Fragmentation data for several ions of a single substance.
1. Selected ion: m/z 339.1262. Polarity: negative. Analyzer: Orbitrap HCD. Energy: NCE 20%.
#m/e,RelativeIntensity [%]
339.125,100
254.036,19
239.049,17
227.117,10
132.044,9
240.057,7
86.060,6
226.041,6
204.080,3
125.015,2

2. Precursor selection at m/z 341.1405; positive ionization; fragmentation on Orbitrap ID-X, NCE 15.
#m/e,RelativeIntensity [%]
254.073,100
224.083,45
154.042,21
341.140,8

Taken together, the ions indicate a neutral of 340.1335 from 339.1262 as [M-H]-; 340.1332 from 341.1405 as [M+H]+.
Formula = C20H21ClN2O
Fragments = from the [M-H]- precursor, 240.057 C15H11ClN-, 227.117 C14H15N2O-, 204.080 C15H10N-, 86.060 C4H8NO-
Class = Indoles and derivatives / Indoles
Smiles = c1ccc(Cl)c(C(CNC(=O)C(C)C)c2c[nH]c3ccccc23)c1
